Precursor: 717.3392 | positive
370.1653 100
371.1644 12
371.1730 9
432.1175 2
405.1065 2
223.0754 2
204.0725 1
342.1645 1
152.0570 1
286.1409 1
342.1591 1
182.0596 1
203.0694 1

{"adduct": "[2M+Na]+", "formula": "C17H22FN5O2", "fragments": "370.1653 C17H22FN5NaO2+", "groups": "amide; alcohol; tertiary amine; benzene ring; pyrrolidine; aryl fluoride", "smiles": "CN(Cc1ccccc1F)C(=O)CN1CCC(O)(Cn2ccnn2)C1", "name": "N-[(2-fluorophenyl)methyl]-2-{3-hydroxy-3-[(1H-1,2,3-triazol-1-yl)methyl]pyrrolidin-1-yl}-N-methylacetamide", "instrument": "Bruker timsTOF Pro 2", "collision_energy": "20/40/60 eV combined", "ccs": "253.5"}
